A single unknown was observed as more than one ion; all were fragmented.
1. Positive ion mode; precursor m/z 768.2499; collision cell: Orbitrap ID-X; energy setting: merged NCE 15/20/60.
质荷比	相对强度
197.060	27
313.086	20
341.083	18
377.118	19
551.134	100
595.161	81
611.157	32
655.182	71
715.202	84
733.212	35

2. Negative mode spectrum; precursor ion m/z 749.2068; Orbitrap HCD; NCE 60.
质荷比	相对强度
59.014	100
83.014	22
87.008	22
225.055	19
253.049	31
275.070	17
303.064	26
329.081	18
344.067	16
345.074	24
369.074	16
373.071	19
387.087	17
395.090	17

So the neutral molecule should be 750.2161 from 768.2499 as [M+NH4]+; 750.2141 from 749.2068 as [M-H]-.
1. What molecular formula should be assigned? C38H38O16
2. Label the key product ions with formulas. from the [M-H]- precursor, 373.071 C22H13O6-, 345.074 C21H13O5-, 253.049 C15H9O4-, 83.014 C4H3O2-, 59.014 C2H3O2-
3. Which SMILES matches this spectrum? CC(=O)OC(C)C1C(C)(O)CC(=O)C23OC12C(=O)c1ccc(-c2ccc4c(c2O)C(O)C25OC2(C4=O)C(C(C)OC(C)=O)C(C)(O)CC5=O)c(O)c1C3O
4. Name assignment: Julichrome Q3-3
5. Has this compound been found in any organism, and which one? Streptomyces afghaniensis
